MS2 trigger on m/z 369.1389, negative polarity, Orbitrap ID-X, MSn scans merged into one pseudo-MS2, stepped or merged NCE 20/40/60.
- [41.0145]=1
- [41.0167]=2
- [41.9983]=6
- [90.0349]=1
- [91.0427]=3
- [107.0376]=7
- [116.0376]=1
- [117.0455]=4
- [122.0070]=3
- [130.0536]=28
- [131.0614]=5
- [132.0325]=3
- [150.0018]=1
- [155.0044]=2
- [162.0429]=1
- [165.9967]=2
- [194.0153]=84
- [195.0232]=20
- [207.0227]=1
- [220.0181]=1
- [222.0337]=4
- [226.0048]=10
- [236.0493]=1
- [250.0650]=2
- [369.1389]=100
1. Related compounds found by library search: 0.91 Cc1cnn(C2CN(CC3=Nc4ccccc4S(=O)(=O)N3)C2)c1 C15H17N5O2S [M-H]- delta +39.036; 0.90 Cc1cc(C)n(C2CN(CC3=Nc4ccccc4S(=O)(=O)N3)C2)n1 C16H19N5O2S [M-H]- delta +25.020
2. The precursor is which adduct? [M-H]-
3. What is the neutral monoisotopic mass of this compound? 370.1463
4. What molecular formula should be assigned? C19H22N4O2S
5. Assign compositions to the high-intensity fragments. 195.0232 C8H7N2O2S-; 194.0153 C8H6N2O2S-; 131.0614 C8H7N2-; 130.0536 C8H6N2-; 117.0455 C7H5N2-
6. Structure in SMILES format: Cc1ccccc1N1CCN(CC2=NS(=O)(=O)c3ccccc3N2)CC1
